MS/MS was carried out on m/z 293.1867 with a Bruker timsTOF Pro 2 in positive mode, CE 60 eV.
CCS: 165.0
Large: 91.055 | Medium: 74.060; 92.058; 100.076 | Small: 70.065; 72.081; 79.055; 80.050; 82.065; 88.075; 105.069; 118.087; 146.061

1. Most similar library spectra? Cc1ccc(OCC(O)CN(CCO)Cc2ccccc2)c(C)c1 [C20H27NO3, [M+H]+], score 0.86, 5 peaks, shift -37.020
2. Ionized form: [M+H]+
3. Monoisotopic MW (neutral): 292.1787
4. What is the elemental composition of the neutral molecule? C16H24N2O3
5. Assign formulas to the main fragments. 118.087 C5H12NO2+, 100.076 C5H10NO+, 91.055 C7H7+, 82.065 C5H8N+, 74.060 C3H8NO+
6. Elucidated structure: c1ccccc1C(CC)CNC(=O)N1CCOC(CO)C1
